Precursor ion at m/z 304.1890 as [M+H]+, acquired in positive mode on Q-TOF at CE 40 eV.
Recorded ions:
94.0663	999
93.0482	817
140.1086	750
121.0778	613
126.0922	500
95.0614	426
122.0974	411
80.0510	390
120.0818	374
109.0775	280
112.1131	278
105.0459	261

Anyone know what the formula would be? C14H21N7O
Predicted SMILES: CC1CN(C2CCN(c3ccc4nnnn4n3)CC2)CCO1
